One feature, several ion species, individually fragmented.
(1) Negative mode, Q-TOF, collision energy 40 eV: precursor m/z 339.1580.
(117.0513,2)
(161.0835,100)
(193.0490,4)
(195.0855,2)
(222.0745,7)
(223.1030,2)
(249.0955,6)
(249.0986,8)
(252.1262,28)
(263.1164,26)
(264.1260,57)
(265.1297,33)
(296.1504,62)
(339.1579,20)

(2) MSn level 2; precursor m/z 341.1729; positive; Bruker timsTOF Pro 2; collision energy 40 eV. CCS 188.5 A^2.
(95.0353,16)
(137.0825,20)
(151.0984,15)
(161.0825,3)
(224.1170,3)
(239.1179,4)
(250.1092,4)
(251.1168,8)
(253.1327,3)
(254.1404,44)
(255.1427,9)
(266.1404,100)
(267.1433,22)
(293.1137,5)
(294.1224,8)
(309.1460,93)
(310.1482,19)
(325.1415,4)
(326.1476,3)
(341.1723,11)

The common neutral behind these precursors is 340.1653 from 339.1580 as [M-H]-; 340.1656 from 341.1729 as [M+H]+.
FORMULA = C17H20N6O2
FRAGMENTS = from the [M-H]- precursor, 222.0745 C12H8N5-
SMILES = COC(=O)NCc1ccc(Nc2cc(C(C)C)nc3ncnn23)cc1
